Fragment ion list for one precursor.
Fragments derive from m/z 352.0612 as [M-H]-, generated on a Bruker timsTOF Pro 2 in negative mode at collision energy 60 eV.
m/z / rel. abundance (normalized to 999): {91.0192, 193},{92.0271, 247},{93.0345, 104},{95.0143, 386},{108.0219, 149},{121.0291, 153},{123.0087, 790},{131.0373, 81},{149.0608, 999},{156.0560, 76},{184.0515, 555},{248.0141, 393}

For [M-H]- the neutral molecule weighs 352.0612 + 1.0073 = 353.0685.
10 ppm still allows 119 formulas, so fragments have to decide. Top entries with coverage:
C12H9F2N7O4 +0.2 ppm, 100%
C14H12F5NO4 -0.5 ppm, 100%
C14H15N3O6S +0.9 ppm, 100%
C17H12ClN5O2 +1.5 ppm, 100%
C16H12N5O3P +2.0 ppm, 100%
Both C14H15N3O6S and C12H9F2N7O4 account for the product ions equally. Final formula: C14H15N3O6S (+0.9 ppm, RDBE 9).
Formulas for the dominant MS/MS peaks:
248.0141 C10H6N3O3S-, loss of C4H8O3
149.0608 C9H9O2-, loss of C5H5N3O4S
121.0291 C7H5O2-, loss of C7H9N3O4S
108.0219 C4H2N3O-, loss of C10H12O5S
93.0345 C6H5O-, loss of C8H9N3O5S
92.0271 C4H2N3-, loss of C10H12O6S
91.0192 C6H3O-, loss of C8H11N3O5S
On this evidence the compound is 4-(3,4-dihydro-2H-1,5-benzodioxepine-6-sulfonamido)-1-methyl-1H-pyrazole-5-carboxylic acid (C14H15N3O6S), SMILES Cn1ncc(NS(=O)(=O)c2cccc3c2OCCCO3)c1C(=O)O.
